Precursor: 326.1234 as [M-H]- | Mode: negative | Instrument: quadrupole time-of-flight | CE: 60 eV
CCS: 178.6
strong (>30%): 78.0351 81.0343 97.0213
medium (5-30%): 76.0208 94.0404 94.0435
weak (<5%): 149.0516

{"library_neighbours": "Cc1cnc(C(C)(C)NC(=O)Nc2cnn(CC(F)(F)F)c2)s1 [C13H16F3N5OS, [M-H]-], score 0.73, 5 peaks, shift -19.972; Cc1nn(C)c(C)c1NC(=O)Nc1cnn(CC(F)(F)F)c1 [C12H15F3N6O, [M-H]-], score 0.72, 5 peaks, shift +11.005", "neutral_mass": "327.1307", "formula": "C14H16F3N5O", "precursor_ion": "C14H15F3N5O-", "smiles": "CCC(NC(=O)Nc1cnn(CC(F)(F)F)c1)c1ccncc1", "name": "1-[1-(pyridin-4-yl)propyl]-3-[1-(2,2,2-trifluoroethyl)-1H-pyrazol-4-yl]urea"}
